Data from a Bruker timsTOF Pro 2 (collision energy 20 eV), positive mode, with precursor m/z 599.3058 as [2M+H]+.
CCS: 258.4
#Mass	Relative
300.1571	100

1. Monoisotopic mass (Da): 299.1495
2. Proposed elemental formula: C14H17N7O
3. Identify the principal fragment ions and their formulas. 300.1571 C14H18N7O+
